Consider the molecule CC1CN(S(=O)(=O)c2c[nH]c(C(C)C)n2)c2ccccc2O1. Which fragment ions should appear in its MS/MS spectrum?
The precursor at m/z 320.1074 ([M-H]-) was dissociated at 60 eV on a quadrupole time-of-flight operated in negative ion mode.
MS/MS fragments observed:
- 64.0063 [2]
- 65.0144 [19]
- 108.0691 [81]
- 109.0403 [100]
- 124.0638 [28]
Ion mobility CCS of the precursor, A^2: 245.7
